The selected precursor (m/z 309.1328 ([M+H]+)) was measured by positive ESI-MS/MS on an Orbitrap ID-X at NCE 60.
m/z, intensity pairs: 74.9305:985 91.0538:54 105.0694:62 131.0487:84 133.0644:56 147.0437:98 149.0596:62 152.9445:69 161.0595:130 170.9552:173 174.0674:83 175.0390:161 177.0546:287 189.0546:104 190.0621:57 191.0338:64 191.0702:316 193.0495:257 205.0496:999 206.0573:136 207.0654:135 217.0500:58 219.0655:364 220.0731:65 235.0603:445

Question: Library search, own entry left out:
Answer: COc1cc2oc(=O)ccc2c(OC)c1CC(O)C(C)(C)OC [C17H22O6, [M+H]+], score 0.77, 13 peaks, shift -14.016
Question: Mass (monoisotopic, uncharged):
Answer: 308.1260
Question: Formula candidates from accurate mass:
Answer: C11H21ClN4O4 (+1.3 ppm), C16H20O6 (-1.5 ppm), C9H20N6O4S (-3.7 ppm); 17 CHNOPSFCl formulas within 5 ppm
Question: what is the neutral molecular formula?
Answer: C16H20O6
Question: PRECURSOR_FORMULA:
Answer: C16H21O6+
Question: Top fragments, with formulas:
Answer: 235.0603 C12H11O5+; 219.0655 C12H11O4+; 205.0496 C11H9O4+; 191.0702 C11H11O3+; 177.0546 C10H9O3+
Question: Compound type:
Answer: Phenylpropanoids and polyketides > Coumarins and derivatives
Question: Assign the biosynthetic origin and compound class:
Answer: Shikimates and Phenylpropanoids; Coumarins
Question: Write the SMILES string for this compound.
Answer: COc1cc2oc(=O)ccc2c(OC)c1CC(O)C(C)(C)O
Question: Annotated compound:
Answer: Toddalolactone
Question: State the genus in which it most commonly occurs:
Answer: Toddalia
